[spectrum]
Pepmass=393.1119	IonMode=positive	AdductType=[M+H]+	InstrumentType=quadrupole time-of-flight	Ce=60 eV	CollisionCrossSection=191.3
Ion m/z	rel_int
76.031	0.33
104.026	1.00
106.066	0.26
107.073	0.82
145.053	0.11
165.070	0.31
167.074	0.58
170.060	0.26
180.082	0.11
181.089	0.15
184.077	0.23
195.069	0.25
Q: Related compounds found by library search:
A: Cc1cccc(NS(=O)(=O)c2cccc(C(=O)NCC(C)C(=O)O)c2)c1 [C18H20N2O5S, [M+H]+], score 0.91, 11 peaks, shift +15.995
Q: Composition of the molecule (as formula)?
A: C18H20N2O6S
Q: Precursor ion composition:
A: C18H21N2O6S+
Q: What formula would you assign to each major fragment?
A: 107.073 C7H9N+; 104.026 C7H4O+; 76.031 C6H4+
Q: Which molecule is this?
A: methyl (2S)-3-hydroxy-2-({3-[(3-methylphenyl)sulfamoyl]phenyl}formamido)propanoate
Q: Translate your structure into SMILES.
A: COC(=O)C(CO)NC(=O)c1cccc(S(=O)(=O)Nc2cccc(C)c2)c1
